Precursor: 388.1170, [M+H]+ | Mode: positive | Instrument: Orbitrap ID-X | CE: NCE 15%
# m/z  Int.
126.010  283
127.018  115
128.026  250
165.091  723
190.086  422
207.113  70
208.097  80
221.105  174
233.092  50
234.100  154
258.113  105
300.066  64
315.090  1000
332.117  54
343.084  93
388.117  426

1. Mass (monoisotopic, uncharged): 387.1098
2. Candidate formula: C18H18ClN5O3
3. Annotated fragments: 208.097 C11H14NO3+, 190.086 C11H12NO2+, 165.091 C10H13O2+
4. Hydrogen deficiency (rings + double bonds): 12
5. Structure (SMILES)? COc1ccc(CCNC(=O)c2nnn(-c3ccc(Cl)cc3)n2)cc1OC
